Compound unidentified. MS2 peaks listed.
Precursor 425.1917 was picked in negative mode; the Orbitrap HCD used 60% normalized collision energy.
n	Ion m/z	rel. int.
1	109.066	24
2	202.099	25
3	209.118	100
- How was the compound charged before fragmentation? [M+Cl]-
- Candidate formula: C20H32F2O5
- Write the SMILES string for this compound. CCCCC(F)(F)C1(O)CCC2C(CC(=O)C2CCCCCCC(=O)O)O1
- Compound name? Lubiprostone
